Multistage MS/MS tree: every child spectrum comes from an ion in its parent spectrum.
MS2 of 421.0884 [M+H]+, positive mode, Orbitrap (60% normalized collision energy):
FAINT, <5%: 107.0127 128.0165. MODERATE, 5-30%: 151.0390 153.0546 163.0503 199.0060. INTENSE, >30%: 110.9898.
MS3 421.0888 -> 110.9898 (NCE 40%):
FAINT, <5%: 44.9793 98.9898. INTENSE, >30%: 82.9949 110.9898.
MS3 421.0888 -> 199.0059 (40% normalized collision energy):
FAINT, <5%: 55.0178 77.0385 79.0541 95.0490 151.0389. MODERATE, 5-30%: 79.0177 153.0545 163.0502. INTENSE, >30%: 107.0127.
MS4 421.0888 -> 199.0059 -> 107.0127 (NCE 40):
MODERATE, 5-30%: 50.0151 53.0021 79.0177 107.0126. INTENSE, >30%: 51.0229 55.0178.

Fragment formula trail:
C19H21N2O5S2+ -(C14H18N2O4S)-> C5H3OS+
C19H21N2O5S2+ -(C11H14N2OS)-> C8H7O4S+ -(C2H4O2S)-> C6H3O2+
- Formula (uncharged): C19H20N2O5S2
- Structure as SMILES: c12cc(S(=O)(=O)N3CC4CC3CC4NC(=O)c3cccs3)ccc1OCCO2
